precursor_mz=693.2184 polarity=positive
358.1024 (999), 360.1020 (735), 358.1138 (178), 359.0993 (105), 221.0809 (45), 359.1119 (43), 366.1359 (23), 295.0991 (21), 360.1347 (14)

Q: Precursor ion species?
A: [2M+Na]+
Q: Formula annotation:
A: C15H18ClN5O2
Q: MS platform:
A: Bruker timsTOF Pro 2
Q: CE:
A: 40 eV
Q: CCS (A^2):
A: 245.4
